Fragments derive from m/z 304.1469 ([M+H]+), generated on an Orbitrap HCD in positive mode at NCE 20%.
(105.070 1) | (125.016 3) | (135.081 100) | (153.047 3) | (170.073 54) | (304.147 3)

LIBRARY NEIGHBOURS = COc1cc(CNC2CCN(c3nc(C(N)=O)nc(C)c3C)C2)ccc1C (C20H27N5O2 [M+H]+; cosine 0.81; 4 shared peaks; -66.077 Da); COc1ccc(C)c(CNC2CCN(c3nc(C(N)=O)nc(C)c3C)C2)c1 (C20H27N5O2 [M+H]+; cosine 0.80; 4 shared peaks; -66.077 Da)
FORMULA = C18H22ClNO
PRECURSOR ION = C18H23ClNO+
FRAGMENTS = 170.073 C9H13ClN+; 135.081 C9H11O+; 125.016 C7H6Cl+
CLASS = Benzenoids > Benzene and substituted derivatives > Phenylpropylamines
NAME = Tecalcet
SMILES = COc1cccc(C(C)NCCCc2ccccc2Cl)c1
